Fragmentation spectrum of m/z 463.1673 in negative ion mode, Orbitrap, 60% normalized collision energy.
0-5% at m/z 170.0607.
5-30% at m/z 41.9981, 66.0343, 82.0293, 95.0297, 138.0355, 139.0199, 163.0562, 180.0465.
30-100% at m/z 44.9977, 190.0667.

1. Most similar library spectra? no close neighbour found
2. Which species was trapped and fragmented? [M+HCOO]-
3. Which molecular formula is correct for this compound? C25H23FN2O3
4. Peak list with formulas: 190.0667 C14H8N-, 95.0297 C6H4F-, 82.0293 C4H4NO-, 66.0343 C4H4N-, 41.9981 CNO-
5. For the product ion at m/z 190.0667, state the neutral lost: C12H16FNO5
6. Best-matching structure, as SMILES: O=C(NCc1ccc(-c2ccccc2)cc1)C1CC(O)CN1C(=O)c1ccc(F)cc1
